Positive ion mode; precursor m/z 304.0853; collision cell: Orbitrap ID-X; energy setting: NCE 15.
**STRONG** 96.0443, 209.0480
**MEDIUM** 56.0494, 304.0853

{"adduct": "[M+H]+", "neutral_mass": "303.0775", "formula": "C15H14ClN3O2", "fragments": "209.0480 C10H10ClN2O+, 96.0443 C5H6NO+, 56.0494 C3H6N+", "smiles": "c1(Cl)ccccc1NC(=O)N1CC(Oc2ccncc2)C1"}
